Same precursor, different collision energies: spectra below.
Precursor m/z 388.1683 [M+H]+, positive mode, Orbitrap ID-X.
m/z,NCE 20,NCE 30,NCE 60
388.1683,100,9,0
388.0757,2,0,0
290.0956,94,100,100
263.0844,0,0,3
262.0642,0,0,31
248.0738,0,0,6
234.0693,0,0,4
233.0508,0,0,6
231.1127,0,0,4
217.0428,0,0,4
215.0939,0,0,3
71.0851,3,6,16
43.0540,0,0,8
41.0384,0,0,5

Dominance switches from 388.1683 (C20H26N3O3S+) to 290.0956 (C14H16N3O2S+) across the collision energy range.
1. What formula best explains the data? C20H25N3O3S
2. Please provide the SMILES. CCC(CC)C(=O)Nc1nc(-c2ccc3c(c2)N(CC)C(=O)CO3)c(C)s1
